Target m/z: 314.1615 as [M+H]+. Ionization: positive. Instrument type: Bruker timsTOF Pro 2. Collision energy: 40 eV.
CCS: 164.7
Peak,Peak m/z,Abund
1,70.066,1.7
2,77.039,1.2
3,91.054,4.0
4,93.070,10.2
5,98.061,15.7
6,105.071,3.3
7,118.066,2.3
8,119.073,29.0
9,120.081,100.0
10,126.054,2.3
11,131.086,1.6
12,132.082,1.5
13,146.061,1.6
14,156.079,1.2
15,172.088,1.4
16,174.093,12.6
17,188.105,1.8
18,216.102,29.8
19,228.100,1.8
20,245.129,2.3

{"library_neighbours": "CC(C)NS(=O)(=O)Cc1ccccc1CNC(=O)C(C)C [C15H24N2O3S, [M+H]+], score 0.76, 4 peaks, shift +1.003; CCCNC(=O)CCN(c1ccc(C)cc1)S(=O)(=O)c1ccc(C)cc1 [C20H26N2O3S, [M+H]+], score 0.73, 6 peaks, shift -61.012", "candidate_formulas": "C16H19N5O2 (+1.1 ppm), C11H22F3N5S (-1.8 ppm), C14H24N3O3P (-4.2 ppm), C8H24ClN9S (-6.9 ppm), C14H18F3N5 (+8.9 ppm); 26 CHNOPSFCl formulas within 10 ppm", "formula": "C16H19N5O2", "diagnostic_ions": "91.054 = benzyl/tropylium", "smiles": "c1cc(CNC(=O)C2CCC(=O)NC2)ccc1Cn1cncn1"}
